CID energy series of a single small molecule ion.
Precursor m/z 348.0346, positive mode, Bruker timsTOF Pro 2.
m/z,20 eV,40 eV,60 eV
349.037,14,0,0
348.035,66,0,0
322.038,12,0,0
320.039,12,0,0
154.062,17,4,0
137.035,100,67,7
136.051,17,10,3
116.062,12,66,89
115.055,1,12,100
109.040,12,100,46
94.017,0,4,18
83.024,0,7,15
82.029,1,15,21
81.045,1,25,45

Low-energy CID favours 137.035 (C6H5N2O2+), whereas high-energy CID favours 115.055 (C9H7+).
Which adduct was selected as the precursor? [M+H]+. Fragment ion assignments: 320.039 C14H15BrN3O+; 154.062 C6H8N3O2+; 137.035 C6H5N2O2+; 136.051 C6H6N3O+; 116.062 C9H8+; 115.055 C9H7+; 109.040 C5H5N2O+; 94.017 C4H2N2O+. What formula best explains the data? C15H14BrN3O2. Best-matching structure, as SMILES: COc1ccc(C(=O)NC2(c3cccc(Br)c3)CC2)nn1.
